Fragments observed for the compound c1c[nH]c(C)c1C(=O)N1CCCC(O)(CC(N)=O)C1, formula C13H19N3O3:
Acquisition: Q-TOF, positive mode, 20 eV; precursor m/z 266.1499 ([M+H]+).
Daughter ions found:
Tall, > 30 % | 108.045, 159.114
Medium, 5–30 % | 141.103, 266.151
Short, ≤ 5 % | 82.066, 96.082
CCS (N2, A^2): 157.2
